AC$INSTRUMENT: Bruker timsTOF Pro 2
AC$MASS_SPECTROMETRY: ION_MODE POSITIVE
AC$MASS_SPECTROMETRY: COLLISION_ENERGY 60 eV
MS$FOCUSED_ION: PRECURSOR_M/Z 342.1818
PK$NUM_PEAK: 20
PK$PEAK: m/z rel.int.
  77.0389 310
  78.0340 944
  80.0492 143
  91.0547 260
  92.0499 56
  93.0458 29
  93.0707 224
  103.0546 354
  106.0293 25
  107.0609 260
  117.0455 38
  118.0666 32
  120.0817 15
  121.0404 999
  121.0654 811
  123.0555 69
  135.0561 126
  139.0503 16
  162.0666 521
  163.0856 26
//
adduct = [M+H]+
candidate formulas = C13H29Cl2N5O (-1.2 ppm), C19H23N3O3 (+1.7 ppm), C9H21F2N9O3 (+2.9 ppm), C17H20FN7 (-5.6 ppm), C12H20FN9O2 (+6.2 ppm); 40 CHNOPSFCl formulas within 10 ppm
formula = C19H23N3O3
smiles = c1nc(C(=O)NC)ccc1C(=O)NC(C)c1ccc(OC(C)C)cc1
